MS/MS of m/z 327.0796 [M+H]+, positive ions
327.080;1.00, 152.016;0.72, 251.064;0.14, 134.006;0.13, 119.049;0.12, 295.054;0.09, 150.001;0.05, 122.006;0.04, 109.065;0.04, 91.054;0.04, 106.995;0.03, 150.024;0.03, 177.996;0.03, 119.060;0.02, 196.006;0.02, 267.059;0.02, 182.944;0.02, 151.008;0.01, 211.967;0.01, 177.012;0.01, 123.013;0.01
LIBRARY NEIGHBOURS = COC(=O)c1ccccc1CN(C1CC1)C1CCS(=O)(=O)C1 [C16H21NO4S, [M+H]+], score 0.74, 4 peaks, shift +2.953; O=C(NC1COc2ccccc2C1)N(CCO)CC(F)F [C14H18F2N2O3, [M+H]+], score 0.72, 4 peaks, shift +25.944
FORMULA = C17H14N2O3S
PRECURSOR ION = C17H15N2O3S+
FRAGMENTS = 295.054 C16H11N2O2S+, 251.064 C15H11N2S+, 152.016 C7H6NOS+, 150.001 C7H4NOS+, 134.006 C7H4NS+, 119.049 C8H7O+, 91.054 C7H7+
NEUTRAL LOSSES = CH4O (methanol) to 295.054
GROUPS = ester; amide; methoxy; benzene ring; pyridine; thiophene
NAME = METHYL 3-(3-METHYLBENZAMIDO)THIENO[2,3-B]PYRIDINE-2-CARBOXYLATE
SMILES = COC(=O)c1sc2ncccc2c1NC(=O)c1cccc(C)c1
INSTRUMENT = Orbitrap ID-X
COLLISION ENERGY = merged NCE 20/45/60
